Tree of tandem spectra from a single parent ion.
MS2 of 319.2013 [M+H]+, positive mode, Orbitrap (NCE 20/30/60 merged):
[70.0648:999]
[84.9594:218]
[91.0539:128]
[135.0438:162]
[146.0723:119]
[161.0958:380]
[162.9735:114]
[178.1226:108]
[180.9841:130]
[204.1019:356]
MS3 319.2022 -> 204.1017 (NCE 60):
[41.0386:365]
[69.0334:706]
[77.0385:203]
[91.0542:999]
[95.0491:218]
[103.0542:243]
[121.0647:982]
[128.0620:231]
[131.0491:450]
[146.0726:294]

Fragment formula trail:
C18H27N2O3+ -(C6H13NO)-> C12H14NO2+
1. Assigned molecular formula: C18H26N2O3
2. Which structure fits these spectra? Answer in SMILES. COc1ccc(C2CCCN2C(=O)NCC2CCOCC2)cc1
